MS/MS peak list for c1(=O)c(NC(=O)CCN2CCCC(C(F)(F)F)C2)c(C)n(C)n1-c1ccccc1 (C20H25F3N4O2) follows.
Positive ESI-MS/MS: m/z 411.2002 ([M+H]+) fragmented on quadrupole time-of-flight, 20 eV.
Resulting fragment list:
166.084	9	C7H11F3N+
204.113	3	C11H14N3O+
240.114	9
258.124	94	C14H16N3O2+
411.201	100	C20H26F3N4O2+
Ion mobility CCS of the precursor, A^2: 188.8
